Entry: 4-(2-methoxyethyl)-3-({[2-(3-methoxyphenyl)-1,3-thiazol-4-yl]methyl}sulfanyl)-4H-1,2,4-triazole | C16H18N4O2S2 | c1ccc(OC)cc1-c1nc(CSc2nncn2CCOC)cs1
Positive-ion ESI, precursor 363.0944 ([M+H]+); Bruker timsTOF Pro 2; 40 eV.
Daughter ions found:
mz               abundance [%]    ion
==================================================
204.049          100              C11H10NOS+
134.061          35
70.995           24
206.046          6
160.076          3
177.037          2
